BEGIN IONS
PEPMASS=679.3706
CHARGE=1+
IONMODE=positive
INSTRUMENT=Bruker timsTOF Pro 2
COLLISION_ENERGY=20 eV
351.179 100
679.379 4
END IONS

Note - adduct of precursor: [2M+Na]+
Formula: C18H24N4O2
Key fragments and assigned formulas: 351.179 C18H24N4NaO2+
